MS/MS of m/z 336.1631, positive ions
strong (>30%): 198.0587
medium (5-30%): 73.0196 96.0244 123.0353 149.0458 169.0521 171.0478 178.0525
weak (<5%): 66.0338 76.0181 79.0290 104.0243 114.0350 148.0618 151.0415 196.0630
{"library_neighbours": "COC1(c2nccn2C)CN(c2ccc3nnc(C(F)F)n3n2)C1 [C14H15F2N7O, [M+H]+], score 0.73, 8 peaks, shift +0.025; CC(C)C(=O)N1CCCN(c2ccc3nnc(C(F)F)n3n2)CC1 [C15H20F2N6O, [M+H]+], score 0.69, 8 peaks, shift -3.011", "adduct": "[M+H]+", "neutral_mass": "335.1558", "formula": "C16H19F2N5O", "fragments": "198.0587 C7H6F2N5+, 178.0525 C7H5FN5+, 171.0478 C6H5F2N4+", "smiles": "c12ccc(N3CC4(CCOCC4)C3C3CC3)nn1c(C(F)F)nn2", "instrument": "Orbitrap ID-X", "collision_energy": "NCE 60"}
